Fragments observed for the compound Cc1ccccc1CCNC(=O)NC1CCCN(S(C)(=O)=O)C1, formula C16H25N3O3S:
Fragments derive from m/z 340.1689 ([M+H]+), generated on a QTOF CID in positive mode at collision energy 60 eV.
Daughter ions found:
strong (>30%): 84.0812 [C5H10N+]
medium (5-30%): 82.0655 [C5H8N+] 83.0732 [C5H9N+] 91.0545 [C7H7+] 108.0118 [C2H6NO2S+] 117.0700 [C9H9+] 119.0860 [C9H11+] 162.0589 [C6H12NO2S+]
weak (<5%): 103.0544 [C8H7+]
CCS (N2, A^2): 175.0
